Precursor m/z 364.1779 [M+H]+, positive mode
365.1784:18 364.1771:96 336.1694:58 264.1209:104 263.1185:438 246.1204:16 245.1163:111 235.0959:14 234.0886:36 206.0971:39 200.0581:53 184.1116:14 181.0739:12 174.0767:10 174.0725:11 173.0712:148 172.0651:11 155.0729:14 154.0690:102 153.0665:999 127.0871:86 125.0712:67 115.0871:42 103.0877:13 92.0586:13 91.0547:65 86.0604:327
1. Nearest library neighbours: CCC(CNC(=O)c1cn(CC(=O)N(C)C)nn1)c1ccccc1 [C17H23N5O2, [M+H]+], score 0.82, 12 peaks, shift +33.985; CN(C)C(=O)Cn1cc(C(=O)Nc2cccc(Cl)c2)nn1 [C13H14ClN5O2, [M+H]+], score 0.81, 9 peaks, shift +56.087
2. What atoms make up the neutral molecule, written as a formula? C20H21N5O2
3. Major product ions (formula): 91.0547 C7H7+; 86.0604 C4H8NO+
4. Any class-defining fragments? 91.0547 = benzyl/tropylium
5. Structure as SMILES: CN(C)C(=O)Cn1cc(C(=O)Nc2ccccc2Cc2ccccc2)nn1
6. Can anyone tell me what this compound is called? N-(2-benzylphenyl)-1-[(dimethylcarbamoyl)methyl]-1H-1,2,3-triazole-4-carboxamide
7. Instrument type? Bruker timsTOF Pro 2
8. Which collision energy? 20 eV
9. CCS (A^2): 182.9
